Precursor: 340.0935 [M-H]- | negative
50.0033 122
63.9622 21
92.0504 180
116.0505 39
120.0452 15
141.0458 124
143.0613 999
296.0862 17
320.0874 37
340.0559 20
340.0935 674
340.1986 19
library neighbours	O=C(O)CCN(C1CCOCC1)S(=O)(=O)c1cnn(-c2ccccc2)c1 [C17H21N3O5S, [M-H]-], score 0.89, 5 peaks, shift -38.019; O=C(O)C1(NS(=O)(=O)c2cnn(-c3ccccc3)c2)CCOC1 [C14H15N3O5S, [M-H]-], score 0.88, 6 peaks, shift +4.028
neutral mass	341.1010
formula	C15H17F2N3O2S
precursor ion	C15H16F2N3O2S-
fragments	320.0874 C15H15FN3O2S-, 143.0613 C9H7N2-, 141.0458 C9H5N2-, 92.0504 C6H6N-, 50.0033 C3N-
smiles	O=S(=O)(NC1CCC(F)(F)CC1)c1cnn(-c2ccccc2)c1
instrument	Orbitrap ID-X
collision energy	NCE 20/45/60 merged
